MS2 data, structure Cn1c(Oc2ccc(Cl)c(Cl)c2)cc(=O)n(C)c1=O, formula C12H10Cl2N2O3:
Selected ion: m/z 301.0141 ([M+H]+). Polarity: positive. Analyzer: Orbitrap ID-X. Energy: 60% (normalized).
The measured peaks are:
strong (>30%): 82.0284 157.0603 172.9665
medium (5-30%): 58.0285 72.0440 108.9836 144.9603 162.9708 173.9869 181.0285 201.9817
